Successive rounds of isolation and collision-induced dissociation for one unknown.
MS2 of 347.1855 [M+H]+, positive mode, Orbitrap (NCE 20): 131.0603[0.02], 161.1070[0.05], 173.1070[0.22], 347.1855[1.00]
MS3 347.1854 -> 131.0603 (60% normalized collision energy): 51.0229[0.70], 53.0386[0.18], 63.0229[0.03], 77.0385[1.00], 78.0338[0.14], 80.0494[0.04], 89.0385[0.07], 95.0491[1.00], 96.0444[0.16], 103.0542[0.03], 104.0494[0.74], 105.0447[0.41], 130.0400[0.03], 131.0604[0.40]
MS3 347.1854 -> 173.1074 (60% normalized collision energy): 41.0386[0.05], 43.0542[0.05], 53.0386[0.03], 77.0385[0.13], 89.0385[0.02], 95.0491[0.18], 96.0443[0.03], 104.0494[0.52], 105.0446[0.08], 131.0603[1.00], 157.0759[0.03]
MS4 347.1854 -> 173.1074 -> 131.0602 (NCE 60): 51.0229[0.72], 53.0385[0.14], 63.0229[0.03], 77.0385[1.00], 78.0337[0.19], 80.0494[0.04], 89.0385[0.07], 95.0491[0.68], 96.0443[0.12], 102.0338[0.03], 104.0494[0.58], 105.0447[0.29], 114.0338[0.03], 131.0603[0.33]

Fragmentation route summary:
C21H23N4O+ -(C13H16N2O)-> C8H7N2+
C21H23N4O+ -(C10H10N2O)-> C11H13N2+ -(C3H6)-> C8H7N2+
1. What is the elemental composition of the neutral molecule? C21H22N4O
2. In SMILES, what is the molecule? CC(C)n1cnc2cc(CNC(=O)Cc3c[nH]c4ccccc34)ccc21
3. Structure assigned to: 2-(1H-INDOL-3-YL)-N-{[1-(PROPAN-2-YL)-1H-1,3-BENZODIAZOL-5-YL]METHYL}ACETAMIDE
